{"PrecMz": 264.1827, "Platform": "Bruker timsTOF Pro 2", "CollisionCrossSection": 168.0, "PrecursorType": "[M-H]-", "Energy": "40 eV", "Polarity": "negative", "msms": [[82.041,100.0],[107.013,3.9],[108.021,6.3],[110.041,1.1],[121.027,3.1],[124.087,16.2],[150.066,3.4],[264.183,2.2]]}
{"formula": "C13H23N5O", "rdbe": "5", "groups": "tertiary amine; urea; piperazine; pyrazole", "smiles": "c1cc(NC(=O)N2CCN(C)CC2C)n(CCC)n1", "name": "2,4-dimethyl-N-(1-propyl-1H-pyrazol-5-yl)piperazine-1-carboxamide"}
